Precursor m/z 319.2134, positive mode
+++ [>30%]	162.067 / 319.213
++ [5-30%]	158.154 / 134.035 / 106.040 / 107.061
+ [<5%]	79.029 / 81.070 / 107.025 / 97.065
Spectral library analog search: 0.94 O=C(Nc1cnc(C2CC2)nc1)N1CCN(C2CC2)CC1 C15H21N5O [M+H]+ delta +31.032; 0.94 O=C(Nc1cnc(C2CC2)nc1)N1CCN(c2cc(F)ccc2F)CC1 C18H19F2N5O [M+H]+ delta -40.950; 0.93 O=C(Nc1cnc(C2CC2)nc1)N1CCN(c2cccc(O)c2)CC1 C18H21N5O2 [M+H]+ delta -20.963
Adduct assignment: [M+H]+
Exact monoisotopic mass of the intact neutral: 318.2056
Which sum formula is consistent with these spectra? C17H26N4O2
Assigned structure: CCCN(CC1CCCCO1)C(=O)Nc1cnc(C2CC2)nc1
Instrument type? Bruker timsTOF Pro 2
Energy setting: 20/40/60 eV combined
CCS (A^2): 184.2
